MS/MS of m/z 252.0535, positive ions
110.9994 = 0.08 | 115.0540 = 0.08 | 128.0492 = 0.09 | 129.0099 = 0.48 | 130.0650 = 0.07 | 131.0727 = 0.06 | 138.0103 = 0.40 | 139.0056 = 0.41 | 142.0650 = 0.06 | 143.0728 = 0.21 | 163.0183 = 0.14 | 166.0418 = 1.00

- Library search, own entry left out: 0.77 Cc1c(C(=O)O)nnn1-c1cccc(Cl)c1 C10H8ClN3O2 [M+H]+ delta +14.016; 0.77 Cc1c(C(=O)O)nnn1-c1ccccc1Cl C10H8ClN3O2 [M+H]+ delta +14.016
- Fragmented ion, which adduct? [M+H]+
- Which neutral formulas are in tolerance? C11H10ClN3O2 (+0.3 ppm), C6H7F2N5O4 (-1.5 ppm), C7H11FN3O4P (-3.6 ppm), C7H8F3N5S (+3.9 ppm), C9H14FNO2S2 (+4.9 ppm); 12 CHNOPSFCl formulas within 5 ppm
- Suggest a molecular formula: C11H10ClN3O2
- Major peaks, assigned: 110.9994 C6H4Cl+
- Give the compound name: 1-(3-chlorophenyl)-5-ethyl-1H-1,2,3-triazole-4-carboxylic acid
- Proposed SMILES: CCc1c(C(=O)O)nnn1-c1cccc(Cl)c1
- Instrument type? Orbitrap ID-X
- Collision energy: NCE 60
